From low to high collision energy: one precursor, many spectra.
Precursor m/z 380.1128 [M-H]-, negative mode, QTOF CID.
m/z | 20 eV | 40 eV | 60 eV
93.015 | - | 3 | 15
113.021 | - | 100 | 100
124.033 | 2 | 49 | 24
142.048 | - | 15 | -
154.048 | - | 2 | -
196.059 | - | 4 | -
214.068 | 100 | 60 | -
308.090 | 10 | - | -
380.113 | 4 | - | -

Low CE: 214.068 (C10H10F2NO2-) most intense. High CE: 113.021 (C6H3F2-) most intense.
Major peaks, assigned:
308.090 C16H13F3NO2-; 214.068 C10H10F2NO2-; 142.048 C7H6F2N-; 124.033 C7H5FO-; 113.021 C6H3F2-; 93.015 C6H2F-
Assigned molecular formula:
C19H18F3NO4
Any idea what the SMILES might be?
COc1ccc(CC(=O)N(CCC(=O)O)Cc2ccc(F)c(F)c2)cc1F
